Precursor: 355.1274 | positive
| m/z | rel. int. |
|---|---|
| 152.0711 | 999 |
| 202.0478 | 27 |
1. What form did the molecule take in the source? [M+H]+
2. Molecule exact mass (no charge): 354.1191
3. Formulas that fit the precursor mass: C12H21ClF2N6S (-1.1 ppm), C16H22ClF3O3 (-2.4 ppm), C17H17F3N2O3 (+2.8 ppm), C10H22F3N2O6P (+9.5 ppm); 93 CHNOPSFCl formulas within 10 ppm
4. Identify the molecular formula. C17H17F3N2O3
5. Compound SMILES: CC(C)(C)c1cc(C(=O)N2CCOc3ccc(C(F)(F)F)cc32)no1
6. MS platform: Bruker timsTOF Pro 2
7. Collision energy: 40 eV
8. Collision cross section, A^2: 175.1
